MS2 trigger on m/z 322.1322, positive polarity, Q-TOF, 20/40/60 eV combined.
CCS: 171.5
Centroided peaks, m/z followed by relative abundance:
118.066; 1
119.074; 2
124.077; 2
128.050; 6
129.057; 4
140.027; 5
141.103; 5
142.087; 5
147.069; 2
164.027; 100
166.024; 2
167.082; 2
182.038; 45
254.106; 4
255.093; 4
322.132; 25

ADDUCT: [M+H]+
FORMULA: C16H20ClN3O2
SMILES: CCNc1ccc(Cl)cc1C(=O)N1CC(NC(=O)C2CC2)C1
